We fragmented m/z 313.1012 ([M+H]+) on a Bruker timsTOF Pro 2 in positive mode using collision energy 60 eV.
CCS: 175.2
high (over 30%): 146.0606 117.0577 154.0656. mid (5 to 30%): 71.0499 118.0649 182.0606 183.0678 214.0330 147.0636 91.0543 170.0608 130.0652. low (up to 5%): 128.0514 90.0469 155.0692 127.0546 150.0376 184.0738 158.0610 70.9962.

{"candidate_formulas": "C9H18ClFN6OS (+1.2 ppm), C17H16N2O2S (+2.2 ppm), C18H17O3P (+7.7 ppm); 58 CHNOPSFCl formulas within 10 ppm", "formula": "C17H16N2O2S", "smiles": "c1cnc2ccc(OCc3csc(C4CCCO4)n3)cc2c1"}
